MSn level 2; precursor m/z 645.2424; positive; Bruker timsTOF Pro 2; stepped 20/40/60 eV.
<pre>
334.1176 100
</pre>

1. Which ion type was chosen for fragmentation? [2M+Na]+
2. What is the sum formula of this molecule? C17H17N3O3
3. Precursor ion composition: C34H34N6NaO6+
